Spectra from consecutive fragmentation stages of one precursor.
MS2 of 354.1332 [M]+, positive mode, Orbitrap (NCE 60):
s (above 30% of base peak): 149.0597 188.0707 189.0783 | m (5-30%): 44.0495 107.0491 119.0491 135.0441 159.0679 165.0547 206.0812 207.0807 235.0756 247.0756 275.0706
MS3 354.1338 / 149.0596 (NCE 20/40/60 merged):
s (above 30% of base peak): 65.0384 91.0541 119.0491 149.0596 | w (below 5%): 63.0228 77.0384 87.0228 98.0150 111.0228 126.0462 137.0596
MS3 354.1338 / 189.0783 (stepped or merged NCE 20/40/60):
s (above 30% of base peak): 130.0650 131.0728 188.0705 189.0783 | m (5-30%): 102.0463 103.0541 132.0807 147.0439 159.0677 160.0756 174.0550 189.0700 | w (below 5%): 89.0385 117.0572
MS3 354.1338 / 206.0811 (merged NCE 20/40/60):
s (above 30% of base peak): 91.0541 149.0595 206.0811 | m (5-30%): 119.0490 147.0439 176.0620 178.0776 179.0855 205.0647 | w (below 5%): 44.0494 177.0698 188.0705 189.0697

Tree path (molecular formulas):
C20H20NO5+, minus C11H11NO3 gives C9H9O2+
C20H20NO5+, minus C9H9O3 gives C11H11NO2+
C20H20NO5+, minus C9H8O2 gives C11H12NO3+
Anyone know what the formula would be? C20H20NO5+. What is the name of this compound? Hydroprotopine. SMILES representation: C[N+]12CCc3cc4c(cc3C1(O)Cc1ccc3c(c1C2)OCO3)OCO4.
